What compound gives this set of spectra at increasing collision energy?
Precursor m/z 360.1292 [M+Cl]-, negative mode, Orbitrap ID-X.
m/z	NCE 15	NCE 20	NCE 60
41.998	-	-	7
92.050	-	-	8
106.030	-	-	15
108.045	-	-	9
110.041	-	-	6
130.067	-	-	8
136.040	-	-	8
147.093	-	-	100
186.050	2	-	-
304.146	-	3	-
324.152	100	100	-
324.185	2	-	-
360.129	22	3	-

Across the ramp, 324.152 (C16H20F2N3O2-) is the base peak at the low end and 147.093 (C9H11N2-) at the high end.
Fragments	324.152 C16H20F2N3O2-, 147.093 C9H11N2-
Formula	C16H21F2N3O2
Smiles	O=C(Nc1cnc2c(c1)CCCC2)N1CCC(F)(F)C(CO)C1
